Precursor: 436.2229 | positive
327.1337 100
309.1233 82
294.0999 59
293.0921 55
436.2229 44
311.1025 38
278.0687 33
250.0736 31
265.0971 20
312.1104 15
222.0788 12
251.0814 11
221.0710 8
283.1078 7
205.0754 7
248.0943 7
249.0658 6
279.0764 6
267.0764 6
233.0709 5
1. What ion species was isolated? [M+H]+
2. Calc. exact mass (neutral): 435.2158
3. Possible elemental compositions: C25H29N3O4 (-0.4 ppm), C20H30ClN7O2 (+1.5 ppm), C18H35ClN5O3P (-2.3 ppm), C15H36ClFN5O4P (-4.9 ppm); 55 CHNOPSFCl formulas within 5 ppm
4. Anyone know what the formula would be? C25H29N3O4
5. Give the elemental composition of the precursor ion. C25H30N3O4+
6. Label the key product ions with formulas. 309.1233 C18H17N2O3+, 294.0999 C17H14N2O3+, 293.0921 C17H13N2O3+
7. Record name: 6,7-DIMETHOXY-N-(4-METHOXYPHENYL)-2-(3-METHYLPIPERIDINE-1-CARBONYL)QUINOLIN-4-AMINE
8. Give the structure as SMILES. COc1ccc(Nc2cc(C(=O)N3CCCC(C)C3)nc3cc(OC)c(OC)cc23)cc1
9. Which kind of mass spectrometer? Orbitrap ID-X, MSn scans merged into one pseudo-MS2
10. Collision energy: NCE 20/40/45/60 merged
